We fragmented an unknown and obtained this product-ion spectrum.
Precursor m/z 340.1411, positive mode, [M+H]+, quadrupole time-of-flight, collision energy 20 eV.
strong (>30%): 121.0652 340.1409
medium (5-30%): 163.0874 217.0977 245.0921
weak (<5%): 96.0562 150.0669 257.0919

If [M+H]+ is correct, the neutral compound is 340.1411 - 1.0073 = 339.1338 Da.
49 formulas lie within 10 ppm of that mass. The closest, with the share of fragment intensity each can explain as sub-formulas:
C17H17N5O3 +2.0 ppm, 100%
C12H18ClN9O +4.5 ppm, 100%
C11H18N9O2P +5.1 ppm, 100%
C12H26ClN5S2 +5.9 ppm, 100%
Tied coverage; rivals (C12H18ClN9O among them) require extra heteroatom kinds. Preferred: C17H17N5O3, +2.0 ppm, RDBE 12.
Proposed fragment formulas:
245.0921 C13H13N2O3+, loss of C4H5N3
217.0977 C12H13N2O2+, loss of C5H5N3O
163.0874 C9H11N2O+, loss of C8H7N3O2
121.0652 C8H9O+, loss of C9H9N5O2; methoxybenzyl
96.0562 C4H6N3+, loss of C13H12N2O3
Substructure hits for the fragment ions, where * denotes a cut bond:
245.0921 *C(=O)CC(*)c1nc(Cc2ccc(OC)cc2)no1
121.0652 *Cc1ccc(OC)cc1
96.0562 *CN(*)c1cn[nH]c1
Identified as COc1ccc(Cc2noc(C3CC(=O)N(c4cn[nH]c4)C3)n2)cc1 (molecular formula C17H17N5O3).
